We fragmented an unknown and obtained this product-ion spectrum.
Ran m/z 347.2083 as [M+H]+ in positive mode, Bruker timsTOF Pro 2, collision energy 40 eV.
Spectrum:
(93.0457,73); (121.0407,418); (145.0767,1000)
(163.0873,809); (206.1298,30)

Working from [M+H]+: M = 347.2083 - 1.0073 = 346.2010 Da.
Mass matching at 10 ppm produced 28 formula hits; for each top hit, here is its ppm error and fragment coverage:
C11H26N10OS -0.4 ppm, 57%
C18H26N4O3 +1.5 ppm, 100%
C16H23FN8 -5.6 ppm, 100%
C14H22N10O +9.3 ppm, 100%
Tie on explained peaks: C18H26N4O3 vs C16H23FN8. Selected C18H26N4O3 at +1.5 ppm, RDBE 8.
Subformula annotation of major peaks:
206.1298 C11H16N3O+, loss of C7H11NO2
163.0873 C9H11N2O+, loss of C9H16N2O2
145.0767 C9H9N2+, loss of C9H18N2O3
121.0407 C6H5N2O+, loss of C12H22N2O2
93.0457 C5H5N2+, loss of C13H22N2O3
Fragment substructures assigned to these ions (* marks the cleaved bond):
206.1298 *CC(*)NC(=O)c1cccnc1NC(C)C
163.0873 *C(=O)c1cccnc1NC(C)C
93.0457 *Nc1ncccc1*
Verdict: N-[1-(oxan-4-yl)-2-oxopyrrolidin-3-yl]-2-[(propan-2-yl)amino]pyridine-3-carboxamide, formula C18H26N4O3, SMILES CC(C)Nc1ncccc1C(=O)NC1CCN(C2CCOCC2)C1=O.
